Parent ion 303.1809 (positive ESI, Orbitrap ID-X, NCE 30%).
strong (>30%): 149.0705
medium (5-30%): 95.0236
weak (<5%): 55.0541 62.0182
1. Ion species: [M+H]+
2. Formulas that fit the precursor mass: C16H22N4O2 (-2.2 ppm), C9H19FN10O (+2.9 ppm), C9H22N10S (-4.4 ppm); 9 CHNOPSFCl formulas within 5 ppm
3. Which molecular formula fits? C16H22N4O2
4. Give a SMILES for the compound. CN1CC2C(CCCN2C(=O)c2cnn(C3CCC3)c2)C1=O
